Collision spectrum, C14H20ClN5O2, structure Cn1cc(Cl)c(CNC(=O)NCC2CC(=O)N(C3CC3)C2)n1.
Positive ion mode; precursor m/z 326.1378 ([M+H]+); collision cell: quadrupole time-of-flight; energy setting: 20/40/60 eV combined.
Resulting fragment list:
72.0818 / 2 C4H10N+, 129.0220 / 100 C5H6ClN2+, 146.0485 / 22 C5H9ClN3+, 155.1186 / 13 C8H15N2O+, 181.0976 / 3 C9H13N2O2+, 326.1385 / 8 C14H21ClN5O2+
Collision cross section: 169.0
